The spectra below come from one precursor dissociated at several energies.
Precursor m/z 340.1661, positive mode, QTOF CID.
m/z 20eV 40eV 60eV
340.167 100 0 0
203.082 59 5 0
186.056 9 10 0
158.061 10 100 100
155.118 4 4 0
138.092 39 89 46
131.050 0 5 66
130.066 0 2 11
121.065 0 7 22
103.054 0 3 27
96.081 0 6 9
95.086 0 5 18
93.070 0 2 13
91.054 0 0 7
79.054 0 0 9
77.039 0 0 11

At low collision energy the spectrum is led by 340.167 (C19H22N3O3+); at high energy, 158.061 (C10H8NO+) takes over.
Which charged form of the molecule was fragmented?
[M+H]+
List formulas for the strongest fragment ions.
203.082 C11H11N2O2+, 158.061 C10H8NO+, 138.092 C8H12NO+, 130.066 C9H8N+, 121.065 C8H9O+, 103.054 C8H7+, 95.086 C7H11+, 93.070 C7H9+
Formula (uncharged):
C19H21N3O3
SMILES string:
O=C1CC2(NC(=O)Cc3cc4ccccc4c(=O)[nH]3)CCCCC2N1
